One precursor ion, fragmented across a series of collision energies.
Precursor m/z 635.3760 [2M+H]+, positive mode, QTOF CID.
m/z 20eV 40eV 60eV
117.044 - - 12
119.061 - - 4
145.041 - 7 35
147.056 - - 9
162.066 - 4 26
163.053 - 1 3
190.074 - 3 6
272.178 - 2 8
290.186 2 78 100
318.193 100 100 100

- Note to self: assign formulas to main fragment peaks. 318.193 C16H24N5O2+; 145.041 C8H5N2O+; 117.044 C7H5N2+
- Formula: C16H23N5O2
- Proposed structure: CC(C)(C)CCC(CO)NC(=O)c1cncc(-n2ccnn2)c1
